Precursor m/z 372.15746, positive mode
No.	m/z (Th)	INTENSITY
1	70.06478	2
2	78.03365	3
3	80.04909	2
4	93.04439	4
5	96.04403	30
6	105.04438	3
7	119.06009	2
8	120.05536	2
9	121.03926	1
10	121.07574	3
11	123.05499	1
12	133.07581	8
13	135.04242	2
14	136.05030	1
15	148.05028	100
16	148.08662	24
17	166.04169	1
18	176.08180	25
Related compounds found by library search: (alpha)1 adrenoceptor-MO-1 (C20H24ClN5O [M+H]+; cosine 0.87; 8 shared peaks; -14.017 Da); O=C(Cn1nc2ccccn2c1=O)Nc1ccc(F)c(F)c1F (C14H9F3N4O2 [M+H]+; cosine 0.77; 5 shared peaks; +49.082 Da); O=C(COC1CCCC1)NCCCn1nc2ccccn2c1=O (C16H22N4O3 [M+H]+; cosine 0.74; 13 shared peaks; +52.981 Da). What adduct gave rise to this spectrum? [M+H]+. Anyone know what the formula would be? C19H22ClN5O. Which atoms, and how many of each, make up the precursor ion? C19H23ClN5O+. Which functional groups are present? tertiary amine, aniline nitrogen, benzene ring, pyridine, piperazine, aryl chloride. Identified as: trazodone. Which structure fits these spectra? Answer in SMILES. n1c2ccccn2c(=O)n1CCCN1CCN(c2cccc(Cl)c2)CC1. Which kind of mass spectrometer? Orbitrap ID-X. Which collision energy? NCE 60%.
